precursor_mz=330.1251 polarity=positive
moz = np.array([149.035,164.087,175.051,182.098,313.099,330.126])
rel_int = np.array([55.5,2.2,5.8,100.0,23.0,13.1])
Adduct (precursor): [M+H]+
What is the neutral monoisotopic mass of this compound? 329.1176
Formula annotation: C17H16FN3O3
Fragment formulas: 313.099 C17H14FN2O3+; 182.098 C10H13FNO+; 149.035 C7H5N2O2+
Substructures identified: amide; benzene ring; pyridine; morpholine; aryl fluoride
What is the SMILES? NC(=O)c1ncccc1C(=O)N1CCOC(c2ccccc2F)C1
Instrument: Bruker timsTOF Pro 2
Which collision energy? 20 eV
CCS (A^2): 171.9
